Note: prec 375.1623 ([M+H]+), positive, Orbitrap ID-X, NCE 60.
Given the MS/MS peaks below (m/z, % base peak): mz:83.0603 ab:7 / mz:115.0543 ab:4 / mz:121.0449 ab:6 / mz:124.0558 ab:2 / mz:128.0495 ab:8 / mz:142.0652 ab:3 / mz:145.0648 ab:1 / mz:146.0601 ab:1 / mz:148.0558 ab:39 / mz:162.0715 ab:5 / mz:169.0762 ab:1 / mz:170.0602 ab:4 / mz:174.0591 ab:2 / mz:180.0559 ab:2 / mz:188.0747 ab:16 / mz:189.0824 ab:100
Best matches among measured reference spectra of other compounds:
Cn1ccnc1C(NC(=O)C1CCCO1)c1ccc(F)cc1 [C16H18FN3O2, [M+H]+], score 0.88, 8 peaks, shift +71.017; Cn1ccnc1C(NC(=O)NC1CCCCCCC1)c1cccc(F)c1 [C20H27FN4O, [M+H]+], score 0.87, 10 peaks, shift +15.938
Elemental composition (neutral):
C22H19FN4O
What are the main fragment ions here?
189.0824 C11H10FN2+; 188.0747 C11H9FN2+; 170.0602 C11H8NO+; 162.0715 C10H9FN+; 148.0558 C9H7FN+; 128.0495 C9H6N+; 115.0543 C9H7+; 83.0603 C4H7N2+
Output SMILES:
Cn1ccnc1C(NC(=O)C1CC1c1ccc(C#N)cc1)c1ccccc1F
